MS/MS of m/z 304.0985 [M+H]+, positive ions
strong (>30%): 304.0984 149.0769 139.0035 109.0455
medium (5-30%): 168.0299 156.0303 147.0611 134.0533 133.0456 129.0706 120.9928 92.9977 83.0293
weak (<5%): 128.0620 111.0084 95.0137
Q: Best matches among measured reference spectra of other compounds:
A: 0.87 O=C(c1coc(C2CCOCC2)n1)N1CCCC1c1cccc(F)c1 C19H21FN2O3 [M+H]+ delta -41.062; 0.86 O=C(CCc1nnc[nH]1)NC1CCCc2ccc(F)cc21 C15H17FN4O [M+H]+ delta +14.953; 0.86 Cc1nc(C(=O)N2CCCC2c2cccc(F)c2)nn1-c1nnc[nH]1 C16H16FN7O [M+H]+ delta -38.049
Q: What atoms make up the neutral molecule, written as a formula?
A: C16H14FNO4
Q: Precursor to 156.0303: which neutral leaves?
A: C10H9F
Q: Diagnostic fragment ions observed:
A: 109.0455 = fluorobenzyl
Q: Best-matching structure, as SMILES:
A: O=C(O)c1coc(C(=O)NCC2(c3ccccc3F)CC2)c1
Q: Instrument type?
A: Bruker timsTOF Pro 2
Q: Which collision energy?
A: stepped 20/40/60 eV
Q: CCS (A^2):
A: 168.8
